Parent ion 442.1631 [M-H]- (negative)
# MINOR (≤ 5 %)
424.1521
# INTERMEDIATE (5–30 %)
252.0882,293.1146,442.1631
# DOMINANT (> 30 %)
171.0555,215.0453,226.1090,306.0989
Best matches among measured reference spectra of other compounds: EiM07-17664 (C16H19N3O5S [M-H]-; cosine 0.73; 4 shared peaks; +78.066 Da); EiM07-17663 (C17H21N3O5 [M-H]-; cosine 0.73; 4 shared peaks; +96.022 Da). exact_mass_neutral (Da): 443.1706. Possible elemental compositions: C23H21N7O3 (-0.5 ppm), C23H26F5NS (-0.5 ppm), C18H29F3NO6P (+4.3 ppm); 90 CHNOPSFCl formulas within 5 ppm. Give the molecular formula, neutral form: C23H21N7O3. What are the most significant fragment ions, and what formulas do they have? 306.0989 C16H12N5O2-, 226.1090 C12H12N5-, 215.0453 C11H7N2O3-. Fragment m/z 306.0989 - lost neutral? C7H8N2O. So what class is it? Benzodiazepines. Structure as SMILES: [nH]1cc(CCc2nc(NC(=O)CC3NC(=O)c4ccccc4NC3=O)n[nH]2)c2ccccc12. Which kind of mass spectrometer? Orbitrap ID-X. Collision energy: NCE 20.
